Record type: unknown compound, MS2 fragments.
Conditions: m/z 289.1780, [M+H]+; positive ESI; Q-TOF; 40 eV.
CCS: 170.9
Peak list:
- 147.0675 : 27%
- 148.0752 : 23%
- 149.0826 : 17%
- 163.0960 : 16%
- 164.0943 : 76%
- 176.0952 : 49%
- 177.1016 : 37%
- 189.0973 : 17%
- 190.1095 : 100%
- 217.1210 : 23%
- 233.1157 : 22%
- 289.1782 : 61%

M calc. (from [M+H]+): 289.1780 - 1.0073 = 288.1707 Da
Tolerance 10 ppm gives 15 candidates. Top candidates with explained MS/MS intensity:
C12H25N4O2P -2.7 ppm, 66%
C14H20N6O +3.0 ppm, 92%
C13H25ClN4O -3.4 ppm, 42%
On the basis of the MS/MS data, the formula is C14H20N6O (+3.0 ppm; 8 rings and double bonds).
My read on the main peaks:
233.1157 C10H13N6O+, loss of C4H8
217.1210 C10H13N6+, loss of C4H8O
190.1095 C9H12N5+, loss of C5H9NO
176.0952 C8H10N5+, loss of C6H11NO
164.0943 C7H10N5+, loss of C7H11NO
149.0826 C7H9N4+, loss of C7H12N2O
147.0675 C7H7N4+, loss of C7H14N2O
Annotated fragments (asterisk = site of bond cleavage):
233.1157 *C(=O)NCCN(*)c1nc(C)nc2c1cnn2C
190.1095 *CCN(*)c1nc(C)nc2c1cnn2C
176.0952 *CN(*)c1nc(C)nc2c1cnn2C
164.0943 *N(*)c1nc(C)nc2c1cnn2C
Identified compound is 4-{1,6-dimethyl-1H-pyrazolo[3,4-d]pyrimidin-4-yl}-3-propylpiperazin-2-one; C14H20N6O; CCCC1C(=O)NCCN1c1nc(C)nc2c1cnn2C
